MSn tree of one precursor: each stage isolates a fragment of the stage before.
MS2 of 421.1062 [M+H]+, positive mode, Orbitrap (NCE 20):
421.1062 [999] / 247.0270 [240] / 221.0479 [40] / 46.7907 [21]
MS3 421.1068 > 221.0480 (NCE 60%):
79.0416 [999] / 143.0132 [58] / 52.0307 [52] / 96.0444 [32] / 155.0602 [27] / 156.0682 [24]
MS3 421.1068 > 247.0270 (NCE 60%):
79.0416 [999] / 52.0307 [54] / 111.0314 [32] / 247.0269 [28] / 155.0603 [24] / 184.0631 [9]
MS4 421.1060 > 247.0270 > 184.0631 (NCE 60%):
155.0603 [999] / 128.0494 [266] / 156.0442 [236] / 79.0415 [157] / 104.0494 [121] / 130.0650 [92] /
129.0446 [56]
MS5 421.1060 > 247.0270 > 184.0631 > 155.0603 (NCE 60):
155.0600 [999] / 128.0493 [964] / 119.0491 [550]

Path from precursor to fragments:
C22H18ClN4O3+ -(C11H8N2O2)-> C11H10ClN2O+
C22H18ClN4O3+ -(C10H10N2O)-> C12H8ClN2O2+ -(CClO)-> C11H8N2O+ -(CHO)-> C10H7N2+
Q: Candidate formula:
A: C22H17ClN4O3
Q: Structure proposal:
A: Clc1cc(NC(=O)Cc2nn(C)c(=O)c3ccccc23)ccc1Oc1ccncc1
